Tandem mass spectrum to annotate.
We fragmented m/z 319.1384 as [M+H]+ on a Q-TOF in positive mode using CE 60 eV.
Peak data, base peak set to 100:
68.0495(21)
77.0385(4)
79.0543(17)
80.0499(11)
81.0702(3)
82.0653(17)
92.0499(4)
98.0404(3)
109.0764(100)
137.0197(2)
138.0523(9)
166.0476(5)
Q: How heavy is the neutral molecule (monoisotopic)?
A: 318.1304
Q: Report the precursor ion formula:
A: C13H18F3N4O2+
Q: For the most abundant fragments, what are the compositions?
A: 109.0764 C6H9N2+; 82.0653 C5H8N+; 68.0495 C4H6N+
Q: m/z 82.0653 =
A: C5H8N+
Q: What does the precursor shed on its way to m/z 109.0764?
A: C7H9F3N2O2
Q: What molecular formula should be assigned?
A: C13H17F3N4O2
Q: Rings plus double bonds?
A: 6
Q: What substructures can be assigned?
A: amide, pyrrolidine, pyrazole, trifluoromethyl
Q: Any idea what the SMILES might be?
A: FC(F)(F)C1CN(C(=O)Cn2nc(C)cc2C)CC1C(N)=O
